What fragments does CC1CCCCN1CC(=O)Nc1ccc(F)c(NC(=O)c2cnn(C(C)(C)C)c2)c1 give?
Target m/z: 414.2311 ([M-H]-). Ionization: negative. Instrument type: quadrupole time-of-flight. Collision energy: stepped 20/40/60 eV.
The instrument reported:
30-100%: m/z 394.227 [C22H28N5O2-] 414.231 [C22H29FN5O2-]
5-30%: m/z 125.052 [C6H6FN2-] 198.055 255.124 [C14H15N4O-] 310.144 311.152 [C17H19N4O2-] 338.162 [C18H20N5O2-]
